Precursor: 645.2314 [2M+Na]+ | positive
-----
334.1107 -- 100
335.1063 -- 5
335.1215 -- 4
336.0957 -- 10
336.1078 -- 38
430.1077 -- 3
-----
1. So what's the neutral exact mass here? 311.1201
2. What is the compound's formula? C15H19ClFN3O
3. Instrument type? Bruker timsTOF Pro 2
4. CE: 20/40/60 eV combined
5. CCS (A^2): 234.4
